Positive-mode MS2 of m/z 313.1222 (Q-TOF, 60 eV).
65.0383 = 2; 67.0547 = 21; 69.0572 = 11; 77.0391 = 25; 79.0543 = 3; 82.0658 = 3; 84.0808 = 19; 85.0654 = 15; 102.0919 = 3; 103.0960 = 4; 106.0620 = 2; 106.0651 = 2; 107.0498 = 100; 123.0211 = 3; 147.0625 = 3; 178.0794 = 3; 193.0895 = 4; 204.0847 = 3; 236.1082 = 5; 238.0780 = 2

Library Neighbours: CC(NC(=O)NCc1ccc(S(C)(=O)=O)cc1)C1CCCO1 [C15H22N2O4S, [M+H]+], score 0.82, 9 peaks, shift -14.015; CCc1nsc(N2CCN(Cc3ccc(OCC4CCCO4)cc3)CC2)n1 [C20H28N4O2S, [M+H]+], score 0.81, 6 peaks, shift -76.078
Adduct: [M+H]+
Formula: C14H20N2O4S
Smiles: CS(=O)(=O)c1ccc(CNC(=O)NCC2CCCO2)cc1
